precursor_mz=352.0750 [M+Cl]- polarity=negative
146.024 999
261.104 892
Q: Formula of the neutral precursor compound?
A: C20H15NO3
Q: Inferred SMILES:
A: O=C(CC1(O)C(=O)Nc2ccccc21)c1ccc2ccccc2c1
Q: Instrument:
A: Orbitrap ID-X
Q: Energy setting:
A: NCE 20
